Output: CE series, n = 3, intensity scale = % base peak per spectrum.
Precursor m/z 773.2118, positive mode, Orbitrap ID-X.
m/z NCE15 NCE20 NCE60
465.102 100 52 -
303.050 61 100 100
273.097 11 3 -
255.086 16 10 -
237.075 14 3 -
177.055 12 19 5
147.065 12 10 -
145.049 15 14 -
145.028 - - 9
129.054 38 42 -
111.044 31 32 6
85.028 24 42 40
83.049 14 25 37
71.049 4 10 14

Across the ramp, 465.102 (C21H21O12+) is the base peak at the low end and 303.050 (C15H11O7+) at the high end.
1. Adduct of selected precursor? [M+H]+
2. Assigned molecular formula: C33H40O21
3. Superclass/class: Flavonoid glycosides
4. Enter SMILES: CC1OC(Oc2c(-c3ccc(O)c(O)c3)oc3cc(OC4OC(CO)C(O)C(O)C4O)cc(O)c3c2=O)C(O)C(O)C1OC1OC(CO)C(O)C(O)C1O
